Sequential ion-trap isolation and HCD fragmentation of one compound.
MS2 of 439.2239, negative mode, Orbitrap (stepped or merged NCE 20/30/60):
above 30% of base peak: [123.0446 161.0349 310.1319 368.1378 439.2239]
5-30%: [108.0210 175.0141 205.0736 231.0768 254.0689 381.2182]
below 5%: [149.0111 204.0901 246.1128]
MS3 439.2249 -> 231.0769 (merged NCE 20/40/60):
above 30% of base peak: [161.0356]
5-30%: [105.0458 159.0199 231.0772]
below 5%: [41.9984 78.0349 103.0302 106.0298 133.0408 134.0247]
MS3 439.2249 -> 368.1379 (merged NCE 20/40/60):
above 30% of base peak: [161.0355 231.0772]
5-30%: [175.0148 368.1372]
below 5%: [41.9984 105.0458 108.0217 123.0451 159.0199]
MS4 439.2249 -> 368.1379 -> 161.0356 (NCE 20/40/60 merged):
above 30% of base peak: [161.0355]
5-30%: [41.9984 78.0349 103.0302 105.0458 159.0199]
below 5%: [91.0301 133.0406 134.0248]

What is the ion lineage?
C25H31N2O5- -(C13H20O2)-> C12H11N2O3-
C25H31N2O5- -(C5H11)-> C20H20N2O5-
{"adduct": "[M-H]-", "formula": "C25H32N2O5", "smiles": "COc1cccc(OCC(=O)Nc2ccc3c(c2)N(CCC(C)C)C(=O)C(C)(C)CO3)c1"}
